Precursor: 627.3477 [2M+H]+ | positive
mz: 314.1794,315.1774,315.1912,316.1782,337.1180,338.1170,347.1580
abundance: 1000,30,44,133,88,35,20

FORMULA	C16H27NO3S
INSTRUMENT	Bruker timsTOF Pro 2
COLLISION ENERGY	20 eV
CCS	247.8
